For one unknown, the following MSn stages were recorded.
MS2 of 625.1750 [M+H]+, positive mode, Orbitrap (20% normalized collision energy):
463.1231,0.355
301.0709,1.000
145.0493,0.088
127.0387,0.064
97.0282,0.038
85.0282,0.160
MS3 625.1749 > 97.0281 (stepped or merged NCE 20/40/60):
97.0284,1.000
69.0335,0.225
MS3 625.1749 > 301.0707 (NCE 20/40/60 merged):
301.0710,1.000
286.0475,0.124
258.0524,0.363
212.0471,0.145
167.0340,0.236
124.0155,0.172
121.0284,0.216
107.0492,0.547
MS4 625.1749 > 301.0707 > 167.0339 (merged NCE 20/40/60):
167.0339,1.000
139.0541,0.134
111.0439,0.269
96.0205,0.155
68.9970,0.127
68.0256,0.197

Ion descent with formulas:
C28H33O16+ -(C23H28O14)-> C5H5O2+
C28H33O16+ -(C12H20O10)-> C16H13O6+
Molecular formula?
C28H32O16
What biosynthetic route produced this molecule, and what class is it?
Shikimates and Phenylpropanoids > Flavonoids
Predicted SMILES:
COc1cc(O)c2c(=O)c(OC3OC(CO)C(O)C(O)C3O)c(-c3ccc(OC4OC(CO)C(O)C(O)C4O)cc3)oc2c1
State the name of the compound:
Complanatuside
